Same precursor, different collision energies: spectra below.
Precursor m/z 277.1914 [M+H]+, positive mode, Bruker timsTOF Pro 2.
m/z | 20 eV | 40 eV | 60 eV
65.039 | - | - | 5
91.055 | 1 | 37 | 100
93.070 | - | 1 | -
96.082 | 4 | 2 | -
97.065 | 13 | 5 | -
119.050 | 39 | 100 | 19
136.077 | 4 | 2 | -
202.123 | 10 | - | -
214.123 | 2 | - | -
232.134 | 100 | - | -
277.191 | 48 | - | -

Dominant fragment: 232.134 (C14H18NO2+) at low energy, 91.055 (C7H7+) at high energy.
Q: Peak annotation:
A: 232.134 C14H18NO2+, 119.050 C8H7O+, 97.065 C6H9O+, 91.055 C7H7+
Q: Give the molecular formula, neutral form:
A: C16H24N2O2
Q: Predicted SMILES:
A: Cc1ccccc1C(=O)NCC1(N(C)C)CCOCC1
